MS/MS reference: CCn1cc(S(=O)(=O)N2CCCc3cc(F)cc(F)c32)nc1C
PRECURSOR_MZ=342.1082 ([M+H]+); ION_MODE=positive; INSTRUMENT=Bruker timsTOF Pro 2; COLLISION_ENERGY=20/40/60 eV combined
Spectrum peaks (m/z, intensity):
148.057 4
154.048 6
157.044 3
168.063 62
169.071 100
173.039 5
175.055 4
342.109 21
